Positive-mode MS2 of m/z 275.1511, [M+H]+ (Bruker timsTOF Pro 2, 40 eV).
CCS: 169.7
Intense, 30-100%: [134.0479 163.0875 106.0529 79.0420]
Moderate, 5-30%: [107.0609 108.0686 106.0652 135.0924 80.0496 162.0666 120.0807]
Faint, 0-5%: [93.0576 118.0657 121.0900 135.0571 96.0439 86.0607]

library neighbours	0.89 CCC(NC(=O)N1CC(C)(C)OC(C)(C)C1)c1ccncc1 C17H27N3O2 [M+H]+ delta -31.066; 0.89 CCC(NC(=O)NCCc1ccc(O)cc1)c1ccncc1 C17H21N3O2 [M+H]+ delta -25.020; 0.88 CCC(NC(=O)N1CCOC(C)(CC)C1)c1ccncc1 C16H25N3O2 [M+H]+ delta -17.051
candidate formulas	C9H21F3N4S (-0.3 ppm), C6H20ClFN8O (+2.0 ppm), C14H18N4O2 (+3.1 ppm); 13 CHNOPSFCl formulas within 10 ppm
formula	C14H18N4O2
groups	urea; pyridine
smiles	CCC(NC(=O)Nc1c(C)noc1C)c1ccncc1
